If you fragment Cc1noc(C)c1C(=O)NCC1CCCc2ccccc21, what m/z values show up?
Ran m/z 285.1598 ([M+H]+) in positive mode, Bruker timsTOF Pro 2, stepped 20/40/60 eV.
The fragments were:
82.030  0.10 <C4H4NO+>
91.055  0.23 <C7H7+>
103.055  0.04 <C8H7+>
105.071  0.13 <C8H9+>
115.055  0.17 <C9H7+>
117.071  0.30 <C9H9+>
124.040  0.44 <C6H6NO2+>
128.063  0.06 <C10H8+>
129.071  0.08 <C10H9+>
130.078  0.13 <C10H10+>
143.086  0.06 <C11H11+>
145.102  1.00 <C11H13+>
285.161  0.24 <C17H21N2O2+>
